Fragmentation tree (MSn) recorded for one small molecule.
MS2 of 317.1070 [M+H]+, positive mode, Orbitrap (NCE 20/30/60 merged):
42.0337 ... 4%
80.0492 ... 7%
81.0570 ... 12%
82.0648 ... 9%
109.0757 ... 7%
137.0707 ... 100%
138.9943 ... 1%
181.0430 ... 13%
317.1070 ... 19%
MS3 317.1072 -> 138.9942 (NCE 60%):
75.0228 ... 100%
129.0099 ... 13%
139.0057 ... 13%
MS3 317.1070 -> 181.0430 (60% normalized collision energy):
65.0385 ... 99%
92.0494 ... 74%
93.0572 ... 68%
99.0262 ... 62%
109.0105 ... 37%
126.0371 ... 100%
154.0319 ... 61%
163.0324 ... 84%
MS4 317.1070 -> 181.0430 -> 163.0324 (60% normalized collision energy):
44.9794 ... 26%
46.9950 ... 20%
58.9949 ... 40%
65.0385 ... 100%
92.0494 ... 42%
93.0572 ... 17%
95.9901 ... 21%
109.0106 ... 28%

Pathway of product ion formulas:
C15H17N4O2S+ -(C7H8N2O)-> C8H9N2OS+ -(H2O)-> C8H7N2S+
- what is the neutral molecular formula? C15H16N4O2S
- Report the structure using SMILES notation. c1(C)sc2ncn(Cc3cnc(OC)nc3C)c(=O)c2c1C
